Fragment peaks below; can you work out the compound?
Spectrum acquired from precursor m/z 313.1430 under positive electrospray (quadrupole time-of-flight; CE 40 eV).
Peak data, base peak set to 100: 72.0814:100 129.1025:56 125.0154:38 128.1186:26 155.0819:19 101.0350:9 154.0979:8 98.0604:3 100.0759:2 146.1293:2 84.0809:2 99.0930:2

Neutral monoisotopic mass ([M+H]+): 313.1430 - 1.0073 = 312.1357 Da
Mass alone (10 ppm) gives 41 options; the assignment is C14H21ClN4O2, error +1.3 ppm, RDBE 6.
Candidate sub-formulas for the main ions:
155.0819 C7H11N2O2+, loss of C7H11ClN2
129.1025 C6H13N2O+, loss of C8H9ClN2O
128.1186 C6H14N3+, loss of C8H8ClNO2
125.0154 C7H6Cl+, loss of C7H16N4O2; chlorobenzyl
72.0814 C4H10N+, loss of C10H12ClN3O2
Record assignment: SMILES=N(CC(=O)NCC(C)(C)N)C(=O)NCc1ccc(Cl)cc1; formula=C14H21ClN4O2
